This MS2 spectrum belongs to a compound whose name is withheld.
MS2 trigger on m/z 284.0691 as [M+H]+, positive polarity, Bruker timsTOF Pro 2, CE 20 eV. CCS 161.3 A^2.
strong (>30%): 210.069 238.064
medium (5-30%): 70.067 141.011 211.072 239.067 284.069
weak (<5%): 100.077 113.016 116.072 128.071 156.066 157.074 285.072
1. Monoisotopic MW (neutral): 283.0611
2. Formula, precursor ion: C13H15ClNO4+
3. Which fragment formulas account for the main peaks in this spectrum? 238.064 C12H13ClNO2+, 210.069 C11H13ClNO+, 141.011 C7H6ClO+
4. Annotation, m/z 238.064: C12H13ClNO2+
5. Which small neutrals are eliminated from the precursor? CH2O2 (formic acid (or H2O + CO)) to 238.064
6. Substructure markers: 70.067 = pyrrolinium (proline/pyrrolidine immonium)
7. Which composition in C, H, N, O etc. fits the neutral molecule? C13H14ClNO4
8. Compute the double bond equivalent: 7
9. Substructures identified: carboxylic acid; amide; benzene ring; pyrrolidine; aryl chloride
10. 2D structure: O=C(O)C1CCCN1C(=O)COc1ccccc1Cl
